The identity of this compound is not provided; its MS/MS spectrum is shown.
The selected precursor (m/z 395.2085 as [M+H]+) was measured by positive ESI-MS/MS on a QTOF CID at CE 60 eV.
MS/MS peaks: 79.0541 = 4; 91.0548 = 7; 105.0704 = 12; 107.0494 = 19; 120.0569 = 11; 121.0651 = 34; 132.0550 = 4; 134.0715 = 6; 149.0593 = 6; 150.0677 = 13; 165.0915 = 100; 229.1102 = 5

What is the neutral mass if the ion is [M+H]+? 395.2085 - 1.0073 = 394.2012 Da.
Mass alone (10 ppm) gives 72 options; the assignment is C22H26N4O3, error +1.9 ppm, RDBE 12.
Observed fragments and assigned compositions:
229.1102 C12H13N4O+, loss of C10H14O2
165.0915 C10H13O2+, loss of C12H14N4O
149.0593 C9H9O2+, loss of C13H18N4O
121.0651 C8H9O+, loss of C14H18N4O2; methoxybenzyl
107.0494 C7H7O+, loss of C15H20N4O2; hydroxybenzyl
105.0704 C8H9+, loss of C14H18N4O3
91.0548 C7H7+, loss of C15H20N4O3; benzyl/tropylium
Portions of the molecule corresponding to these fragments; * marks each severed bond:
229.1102 *N(C)c1ccc(-c2nc(C)c(C)c(=O)[nH]2)cn1
165.0915 *Cc1cc(OC)c(OC)cc1C
149.0593 *c1cc(OC)c(OC)cc1C
We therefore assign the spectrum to COc1cc(C)c(CN(C)c2ccc(-c3nc(C)c(C)c(=O)[nH]3)cn2)cc1OC, a compound of formula C22H26N4O3.
